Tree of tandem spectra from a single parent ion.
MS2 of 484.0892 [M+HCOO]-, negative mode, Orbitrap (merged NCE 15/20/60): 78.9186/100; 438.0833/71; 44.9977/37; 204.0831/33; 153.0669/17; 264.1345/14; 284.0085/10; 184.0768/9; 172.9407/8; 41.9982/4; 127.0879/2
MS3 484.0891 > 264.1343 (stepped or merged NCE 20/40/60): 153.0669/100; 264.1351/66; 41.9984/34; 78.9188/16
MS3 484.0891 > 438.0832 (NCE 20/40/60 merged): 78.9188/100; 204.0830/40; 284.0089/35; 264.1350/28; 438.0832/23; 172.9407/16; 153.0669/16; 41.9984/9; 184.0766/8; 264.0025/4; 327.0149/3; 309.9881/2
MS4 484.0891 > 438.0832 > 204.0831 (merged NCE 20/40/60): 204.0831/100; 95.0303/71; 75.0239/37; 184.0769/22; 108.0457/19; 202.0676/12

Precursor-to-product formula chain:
C20H24BrFN3O5- -(C7H6BrFO2)-> C13H18N3O3-
C20H24BrFN3O5- -(CH2O2)-> C19H22BrFN3O3- -(C7H11BrN2O2)-> C12H11FNO-
- what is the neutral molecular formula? C19H23BrFN3O3
- Candidate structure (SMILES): CC1CCNC(=O)C1NC(=O)C1CCCCN1C(=O)c1ccc(Br)c(F)c1
